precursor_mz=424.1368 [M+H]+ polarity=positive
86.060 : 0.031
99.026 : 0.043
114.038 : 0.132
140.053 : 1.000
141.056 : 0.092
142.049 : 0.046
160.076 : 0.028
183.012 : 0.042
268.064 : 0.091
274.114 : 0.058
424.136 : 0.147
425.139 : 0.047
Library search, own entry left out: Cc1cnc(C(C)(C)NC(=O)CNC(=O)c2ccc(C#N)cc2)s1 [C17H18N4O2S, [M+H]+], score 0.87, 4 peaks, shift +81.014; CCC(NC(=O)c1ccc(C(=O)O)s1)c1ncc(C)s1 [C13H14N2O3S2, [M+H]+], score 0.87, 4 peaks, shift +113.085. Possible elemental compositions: C20H21N7S2 (-1.1 ppm), C13H23Cl2N9O3 (-1.3 ppm), C19H25N3O4S2 (+2.1 ppm), C16H23F2N3O6S (+4.6 ppm), C18H24F3NO5S (-7.6 ppm); 188 CHNOPSFCl formulas within 10 ppm. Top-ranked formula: C19H25N3O4S2. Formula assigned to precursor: C19H26N3O4S2+. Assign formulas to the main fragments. 268.064 C12H14NO4S+; 140.053 C7H10NS+; 114.038 C5H8NS+. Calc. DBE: 9. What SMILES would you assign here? Cc1nc(C)c(C(C)NC(=O)c2cc(S(=O)(=O)N3CCOCC3)ccc2C)s1. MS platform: Bruker timsTOF Pro 2. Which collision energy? 40 eV. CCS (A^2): 192.0.
